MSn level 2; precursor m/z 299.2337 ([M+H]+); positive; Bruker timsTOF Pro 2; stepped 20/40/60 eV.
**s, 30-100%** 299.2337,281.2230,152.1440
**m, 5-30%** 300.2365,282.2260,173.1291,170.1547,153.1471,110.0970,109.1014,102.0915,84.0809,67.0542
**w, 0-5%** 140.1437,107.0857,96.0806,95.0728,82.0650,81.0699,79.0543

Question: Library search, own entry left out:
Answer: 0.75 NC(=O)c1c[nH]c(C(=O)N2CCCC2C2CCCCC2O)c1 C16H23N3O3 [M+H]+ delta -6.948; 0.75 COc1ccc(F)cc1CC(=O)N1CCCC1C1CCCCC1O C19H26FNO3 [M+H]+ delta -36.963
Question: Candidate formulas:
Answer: C16H30N2O3 (+2.6 ppm), C16H30F4 (-6.5 ppm), C9H27FN8O2 (+7.8 ppm), C11H28F2N6O (-9.5 ppm); 5 CHNOPSFCl formulas within 10 ppm
Question: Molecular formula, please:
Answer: C16H30N2O3
Question: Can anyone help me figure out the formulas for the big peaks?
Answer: 281.2230 C16H29N2O2+; 152.1440 C10H18N+; 110.0970 C7H12N+
Question: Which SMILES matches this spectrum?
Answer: CC1CCC(O)(CN(C)CC(=O)N2CCC(O)CC2)CC1
